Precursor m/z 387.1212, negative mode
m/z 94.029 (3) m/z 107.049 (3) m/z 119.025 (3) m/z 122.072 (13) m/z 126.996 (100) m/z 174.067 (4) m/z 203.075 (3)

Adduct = [M-H]-
Formula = C19H21ClN4O3
Fragments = 174.067 C9H8N3O-; 126.996 C6H4ClO-; 122.072 C6H8N3-
Rdbe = 11
Smiles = CCc1ncc(NC(=O)C2CC(=O)N(CCOc3ccccc3Cl)C2)cn1
Instrument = Bruker timsTOF Pro 2
Collision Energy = 60 eV
Ccs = 218.7
